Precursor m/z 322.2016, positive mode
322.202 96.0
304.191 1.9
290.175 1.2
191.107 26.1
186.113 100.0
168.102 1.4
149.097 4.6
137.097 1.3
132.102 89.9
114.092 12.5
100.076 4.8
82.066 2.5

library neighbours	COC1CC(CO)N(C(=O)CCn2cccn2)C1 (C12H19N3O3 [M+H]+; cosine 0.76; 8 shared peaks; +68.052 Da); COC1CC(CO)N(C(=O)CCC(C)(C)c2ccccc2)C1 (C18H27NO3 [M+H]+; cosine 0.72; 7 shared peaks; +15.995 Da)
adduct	[M+H]+
neutral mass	321.1940
candidate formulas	C18H27NO4 (+1.0 ppm), C11H24F5N5 (-2.7 ppm), C13H28ClN5O2 (+3.6 ppm), C15H31NO4S (-9.5 ppm); 16 CHNOPSFCl formulas within 10 ppm
formula	C18H27NO4
groups	amide, alcohol, methoxy, benzene ring, pyrrolidine
smiles	COC1CC(CO)N(C(=O)CCOc2cc(C)cc(C)c2C)C1
instrument	Bruker timsTOF Pro 2
collision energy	20 eV
ccs	179.8
